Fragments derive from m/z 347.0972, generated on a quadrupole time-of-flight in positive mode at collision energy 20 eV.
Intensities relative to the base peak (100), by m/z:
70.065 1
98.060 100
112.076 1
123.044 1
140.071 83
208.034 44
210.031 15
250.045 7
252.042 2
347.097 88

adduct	[M+H]+
formula	C15H17ClF2N2O3
smiles	O=C(CC1CCCC(=O)N1)Nc1cccc(Cl)c1OCC(F)F
